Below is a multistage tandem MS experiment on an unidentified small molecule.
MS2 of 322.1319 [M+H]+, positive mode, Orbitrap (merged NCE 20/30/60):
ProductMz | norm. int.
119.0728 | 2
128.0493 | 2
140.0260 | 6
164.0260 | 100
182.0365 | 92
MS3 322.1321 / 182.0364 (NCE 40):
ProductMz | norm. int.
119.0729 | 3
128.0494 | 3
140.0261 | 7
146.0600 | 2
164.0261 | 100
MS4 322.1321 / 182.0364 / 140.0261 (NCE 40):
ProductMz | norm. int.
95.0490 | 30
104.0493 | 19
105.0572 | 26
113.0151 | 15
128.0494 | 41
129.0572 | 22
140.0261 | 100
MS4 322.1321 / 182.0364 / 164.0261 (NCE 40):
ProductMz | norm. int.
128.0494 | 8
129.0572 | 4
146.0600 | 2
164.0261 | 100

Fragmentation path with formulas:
C16H21ClN3O2+, minus C7H12N2O gives C9H9ClNO+, minus C2H2O gives C7H7ClN+
C16H21ClN3O2+, minus C7H12N2O gives C9H9ClNO+, minus H2O gives C9H7ClN+
1. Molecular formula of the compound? C16H20ClN3O2
2. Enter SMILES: CCNc1ccc(Cl)cc1C(=O)N1CCN(C2CC2)C(=O)C1
